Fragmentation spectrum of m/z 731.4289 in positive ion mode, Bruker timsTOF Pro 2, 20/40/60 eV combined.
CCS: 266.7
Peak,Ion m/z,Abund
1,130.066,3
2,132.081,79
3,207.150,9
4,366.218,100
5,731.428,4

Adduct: [2M+H]+
Neutral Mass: 365.2103
Formula: C22H27N3O2
Smiles: Cc1ccc(NC(=O)C2Cc3ccccc3CN2)cc1NC(=O)C(C)(C)C
